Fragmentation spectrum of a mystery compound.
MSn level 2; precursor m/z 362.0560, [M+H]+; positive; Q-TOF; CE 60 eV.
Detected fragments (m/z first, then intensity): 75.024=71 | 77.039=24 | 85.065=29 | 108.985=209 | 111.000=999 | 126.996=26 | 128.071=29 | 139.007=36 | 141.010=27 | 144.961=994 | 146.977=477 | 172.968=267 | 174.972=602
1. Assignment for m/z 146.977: C6H5Cl2+
2. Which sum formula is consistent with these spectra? C15H17Cl2NO5
3. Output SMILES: O=C(O)CN(C(=O)COc1ccc(Cl)cc1Cl)C1CCOCC1
4. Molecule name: 2-[2-(2,4-dichlorophenoxy)-N-(oxan-4-yl)acetamido]acetic acid
